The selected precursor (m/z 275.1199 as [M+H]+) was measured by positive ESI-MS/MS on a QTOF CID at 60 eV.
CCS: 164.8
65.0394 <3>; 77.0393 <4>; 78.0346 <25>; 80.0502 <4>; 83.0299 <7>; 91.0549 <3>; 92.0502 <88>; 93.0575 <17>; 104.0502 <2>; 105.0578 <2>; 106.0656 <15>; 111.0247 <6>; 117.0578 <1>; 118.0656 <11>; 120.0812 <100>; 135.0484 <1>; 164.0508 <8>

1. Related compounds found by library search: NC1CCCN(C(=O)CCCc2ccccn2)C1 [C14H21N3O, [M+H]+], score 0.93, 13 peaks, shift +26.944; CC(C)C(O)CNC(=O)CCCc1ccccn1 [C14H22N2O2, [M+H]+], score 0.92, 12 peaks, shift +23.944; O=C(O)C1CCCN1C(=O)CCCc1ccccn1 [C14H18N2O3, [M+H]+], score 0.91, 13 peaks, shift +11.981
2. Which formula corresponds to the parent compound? C15H15FN2O2
3. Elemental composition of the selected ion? C15H16FN2O2+
4. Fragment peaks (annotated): 164.0508 C9H7FNO+, 120.0812 C8H10N+, 118.0656 C8H8N+, 111.0247 C6H4FO+, 106.0656 C7H8N+, 93.0575 C6H7N+, 83.0299 C5H4F+
5. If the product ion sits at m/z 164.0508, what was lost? C6H9NO
6. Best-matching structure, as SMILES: O=C(CCCc1ccccn1)Nc1cc(F)ccc1O
